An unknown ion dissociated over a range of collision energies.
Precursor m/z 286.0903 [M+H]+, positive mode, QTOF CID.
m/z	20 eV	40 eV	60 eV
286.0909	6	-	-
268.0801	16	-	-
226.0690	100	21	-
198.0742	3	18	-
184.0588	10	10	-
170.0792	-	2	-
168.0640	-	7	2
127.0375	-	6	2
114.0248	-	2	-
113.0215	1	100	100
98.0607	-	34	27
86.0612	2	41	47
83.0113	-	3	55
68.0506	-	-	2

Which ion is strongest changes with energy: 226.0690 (C8H11F3NO3+) at the low end, 113.0215 (C3H4F3O+) at the high end.
Question: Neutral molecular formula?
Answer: C10H14F3NO5
Question: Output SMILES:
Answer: O=C(O)CC1COCCN1C(=O)COCC(F)(F)F
